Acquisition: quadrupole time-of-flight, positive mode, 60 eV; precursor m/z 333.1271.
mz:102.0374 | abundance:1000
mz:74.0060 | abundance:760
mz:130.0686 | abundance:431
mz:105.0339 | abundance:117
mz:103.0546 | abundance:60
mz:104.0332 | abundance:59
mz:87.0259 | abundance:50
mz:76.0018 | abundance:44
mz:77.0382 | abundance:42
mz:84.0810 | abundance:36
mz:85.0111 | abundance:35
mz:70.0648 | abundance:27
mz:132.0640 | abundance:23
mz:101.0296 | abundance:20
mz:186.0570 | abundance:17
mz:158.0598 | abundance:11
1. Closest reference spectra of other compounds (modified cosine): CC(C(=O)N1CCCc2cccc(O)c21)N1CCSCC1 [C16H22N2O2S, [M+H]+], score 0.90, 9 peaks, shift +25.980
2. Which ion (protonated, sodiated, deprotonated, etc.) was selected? [M+H]+
3. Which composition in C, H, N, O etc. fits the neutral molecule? C17H20N2O3S
4. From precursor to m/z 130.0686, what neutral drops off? C11H9NO3
5. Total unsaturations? 9
6. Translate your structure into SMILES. Cc1nc(C(=O)OCCN2CCSCC2)c(-c2ccccc2)o1
